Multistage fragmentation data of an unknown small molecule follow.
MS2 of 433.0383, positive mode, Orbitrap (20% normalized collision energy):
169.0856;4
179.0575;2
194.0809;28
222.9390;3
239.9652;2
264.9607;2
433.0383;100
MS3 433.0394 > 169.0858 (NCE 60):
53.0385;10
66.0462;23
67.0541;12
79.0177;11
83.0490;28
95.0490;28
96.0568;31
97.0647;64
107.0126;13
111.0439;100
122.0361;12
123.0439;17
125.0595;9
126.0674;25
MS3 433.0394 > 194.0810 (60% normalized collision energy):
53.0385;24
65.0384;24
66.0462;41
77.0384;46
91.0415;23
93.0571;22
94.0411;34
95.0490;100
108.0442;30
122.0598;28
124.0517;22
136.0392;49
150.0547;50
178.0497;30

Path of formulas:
C19H18BrN2O5+ -(C10H5BrN2O2)-> C9H13O3+
C19H18BrN2O5+ -(C9H6BrNO2)-> C10H12NO3+
Q: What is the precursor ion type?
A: [M+H]+
Q: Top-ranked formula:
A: C19H17BrN2O5
Q: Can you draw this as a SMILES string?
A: COc1cc(OC)c(C=NNC(=O)c2cc3cc(Br)ccc3o2)c(OC)c1
Q: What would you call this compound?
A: 5-bromo-N'-[(E)-(2,4,6-trimethoxyphenyl)methylidene]-1-benzofuran-2-carbohydrazide
